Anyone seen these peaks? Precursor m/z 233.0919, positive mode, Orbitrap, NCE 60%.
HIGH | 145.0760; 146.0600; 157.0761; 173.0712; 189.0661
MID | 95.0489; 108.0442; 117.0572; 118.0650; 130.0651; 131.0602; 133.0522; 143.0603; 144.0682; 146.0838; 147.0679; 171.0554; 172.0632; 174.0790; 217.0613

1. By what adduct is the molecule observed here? [M+H]+
2. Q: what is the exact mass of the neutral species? 232.0848
3. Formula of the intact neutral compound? C12H12N2O3
4. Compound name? 1-(2-methoxyphenyl)-5-methyl-1H-pyrazole-4-carboxylic acid
5. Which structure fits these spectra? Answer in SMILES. COc1ccccc1-n1ncc(C(=O)O)c1C
